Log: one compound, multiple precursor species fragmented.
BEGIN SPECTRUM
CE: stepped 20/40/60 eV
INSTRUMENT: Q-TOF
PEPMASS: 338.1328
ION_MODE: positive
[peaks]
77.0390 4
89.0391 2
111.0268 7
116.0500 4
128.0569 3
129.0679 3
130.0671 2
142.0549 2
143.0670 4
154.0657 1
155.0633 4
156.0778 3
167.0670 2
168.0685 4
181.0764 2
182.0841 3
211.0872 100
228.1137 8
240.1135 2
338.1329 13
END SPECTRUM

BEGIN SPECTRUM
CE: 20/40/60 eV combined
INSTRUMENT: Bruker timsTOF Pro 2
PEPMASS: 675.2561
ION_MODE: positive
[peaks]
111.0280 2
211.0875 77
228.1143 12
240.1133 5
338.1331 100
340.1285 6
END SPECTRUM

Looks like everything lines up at 337.1255 from 338.1328 as [M+H]+; 337.1244 from 675.2561 as [2M+H]+ neutral.
FORMULA	C19H19N3OS
FRAGMENTS	from the [M+H]+ precursor, 228.1137 C13H14N3O+; 211.0872 C13H11N2O+; 168.0685 C11H8N2+; 111.0268 C6H7S+; 77.0390 C6H5+
SMILES	O=C(NCCc1cccs1)c1cc(C2CC2)nn1-c1ccccc1
